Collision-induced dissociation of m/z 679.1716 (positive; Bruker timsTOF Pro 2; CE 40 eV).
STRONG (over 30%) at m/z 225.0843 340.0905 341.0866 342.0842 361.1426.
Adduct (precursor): [2M+H]+. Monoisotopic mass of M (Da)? 339.0808. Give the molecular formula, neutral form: C15H18ClN3O2S.
